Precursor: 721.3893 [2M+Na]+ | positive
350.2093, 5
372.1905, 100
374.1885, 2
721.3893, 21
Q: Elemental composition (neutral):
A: C18H27N3O4
Q: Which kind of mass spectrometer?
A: Bruker timsTOF Pro 2
Q: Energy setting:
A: 20 eV
Q: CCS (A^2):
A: 272.4
